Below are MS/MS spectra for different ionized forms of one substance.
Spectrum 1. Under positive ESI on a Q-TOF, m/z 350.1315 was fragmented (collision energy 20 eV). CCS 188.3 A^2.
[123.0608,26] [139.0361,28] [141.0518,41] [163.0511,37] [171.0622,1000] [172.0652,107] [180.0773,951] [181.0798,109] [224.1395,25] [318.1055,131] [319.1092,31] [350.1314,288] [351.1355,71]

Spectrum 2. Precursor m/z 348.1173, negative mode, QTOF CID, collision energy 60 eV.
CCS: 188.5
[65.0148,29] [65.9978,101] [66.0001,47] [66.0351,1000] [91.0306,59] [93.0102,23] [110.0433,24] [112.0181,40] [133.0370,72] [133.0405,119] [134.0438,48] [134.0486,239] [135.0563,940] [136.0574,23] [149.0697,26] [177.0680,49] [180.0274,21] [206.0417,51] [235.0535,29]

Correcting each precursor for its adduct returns 349.1242 from 350.1315 as [M+H]+; 349.1246 from 348.1173 as [M-H]-.
Top-ranked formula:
C17H17F2N3O3
Assigned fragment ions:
from the [M+H]+ precursor, 318.1055 C16H14F2N3O2+; 180.0773 C8H10N3O2+; 171.0622 C9H9F2O+; 141.0518 C8H7F2+
Top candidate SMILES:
COCC(NC(=O)c1cc(=O)[nH]c(C2CC2)n1)c1ccc(F)c(F)c1
